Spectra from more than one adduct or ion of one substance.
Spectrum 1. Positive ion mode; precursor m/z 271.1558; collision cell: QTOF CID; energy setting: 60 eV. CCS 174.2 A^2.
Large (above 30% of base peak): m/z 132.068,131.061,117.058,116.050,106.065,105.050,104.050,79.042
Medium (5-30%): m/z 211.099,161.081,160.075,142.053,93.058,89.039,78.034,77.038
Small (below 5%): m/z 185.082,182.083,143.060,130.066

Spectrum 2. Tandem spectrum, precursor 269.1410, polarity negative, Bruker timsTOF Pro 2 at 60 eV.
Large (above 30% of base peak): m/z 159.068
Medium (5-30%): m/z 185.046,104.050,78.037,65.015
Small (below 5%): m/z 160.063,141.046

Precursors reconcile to 270.1485 from 271.1558 as [M+H]+, 270.1483 from 269.1410 as [M-H]-.
formula: C15H18N4O
fragments: from the [M+H]+ precursor, 211.099 C12H11N4+; 106.065 C7H8N+; 79.042 C5H5N+; 78.034 C5H4N+; 77.038 C6H5+
smiles: N(C(=O)CC1CCCC1)c1cc(-c2ccncc2)n[nH]1
